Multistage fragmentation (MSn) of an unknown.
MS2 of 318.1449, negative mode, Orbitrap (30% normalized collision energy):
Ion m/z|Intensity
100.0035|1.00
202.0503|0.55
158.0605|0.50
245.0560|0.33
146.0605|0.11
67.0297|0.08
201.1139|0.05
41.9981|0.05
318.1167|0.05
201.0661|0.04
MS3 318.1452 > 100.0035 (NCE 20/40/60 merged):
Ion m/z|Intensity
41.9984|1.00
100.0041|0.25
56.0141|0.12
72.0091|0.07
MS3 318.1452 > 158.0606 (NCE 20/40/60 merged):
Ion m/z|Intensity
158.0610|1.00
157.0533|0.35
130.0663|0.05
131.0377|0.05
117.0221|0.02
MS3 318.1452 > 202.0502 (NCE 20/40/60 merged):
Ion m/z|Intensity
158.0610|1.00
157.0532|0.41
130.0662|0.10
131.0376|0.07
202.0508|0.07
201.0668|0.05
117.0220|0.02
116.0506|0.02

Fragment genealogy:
C16H20N3O4- -(C13H18N2O)-> C3H2NO3-
C16H20N3O4- -(C6H12N2O3)-> C10H8NO-
C16H20N3O4- -(C5H12N2O)-> C11H8NO3-
{"adduct": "[M-H]-", "formula": "C16H21N3O4", "smiles": "c1cc(O)cc2c(CC(NC(=O)N(C)C(C)C)C(=O)O)c[nH]c12"}
